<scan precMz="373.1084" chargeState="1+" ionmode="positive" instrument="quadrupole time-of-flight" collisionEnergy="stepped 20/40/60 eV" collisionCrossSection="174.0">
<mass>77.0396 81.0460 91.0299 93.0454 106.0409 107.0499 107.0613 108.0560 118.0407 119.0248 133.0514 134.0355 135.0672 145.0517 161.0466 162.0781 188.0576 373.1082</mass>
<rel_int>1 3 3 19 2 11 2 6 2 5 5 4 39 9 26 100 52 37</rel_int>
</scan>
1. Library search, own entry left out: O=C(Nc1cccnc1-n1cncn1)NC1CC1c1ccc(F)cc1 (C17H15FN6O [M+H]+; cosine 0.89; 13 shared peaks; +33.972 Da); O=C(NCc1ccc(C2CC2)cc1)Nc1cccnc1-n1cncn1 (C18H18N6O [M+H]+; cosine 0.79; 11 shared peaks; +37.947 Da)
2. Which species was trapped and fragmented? [M+H]+
3. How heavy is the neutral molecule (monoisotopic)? 372.1005
4. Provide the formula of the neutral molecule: C16H16N6O3S
5. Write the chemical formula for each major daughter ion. 188.0576 C8H6N5O+, 162.0781 C7H8N5+, 145.0517 C7H5N4+, 108.0560 C5H6N3+, 93.0454 C5H5N2+
6. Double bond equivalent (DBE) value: 12
7. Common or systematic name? 3-[(4-methanesulfonylphenyl)methyl]-1-[2-(1H-1,2,4-triazol-1-yl)pyridin-3-yl]urea
8. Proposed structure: CS(=O)(=O)c1ccc(CNC(=O)Nc2cccnc2-n2cncn2)cc1
